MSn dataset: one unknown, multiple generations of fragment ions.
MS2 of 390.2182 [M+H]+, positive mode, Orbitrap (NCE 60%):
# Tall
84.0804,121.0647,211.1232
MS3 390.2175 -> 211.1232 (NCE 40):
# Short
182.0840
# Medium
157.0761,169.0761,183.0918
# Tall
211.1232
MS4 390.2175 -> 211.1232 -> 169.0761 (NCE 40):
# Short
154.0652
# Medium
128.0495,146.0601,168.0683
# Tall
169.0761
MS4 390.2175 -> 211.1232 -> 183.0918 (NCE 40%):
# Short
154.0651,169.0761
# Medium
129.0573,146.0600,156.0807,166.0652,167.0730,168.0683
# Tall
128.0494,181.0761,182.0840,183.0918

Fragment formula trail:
C24H28N3O2+ -(C10H13NO2)-> C14H15N2+ -(C3H6)-> C11H9N2+
C24H28N3O2+ -(C10H13NO2)-> C14H15N2+ -(C2H4)-> C12H11N2+
formula: C24H27N3O2
smiles: COc1ccc(CCC(=O)N(c2nccc3ccccc23)C2CCCNC2)cc1
name: R-IMPP
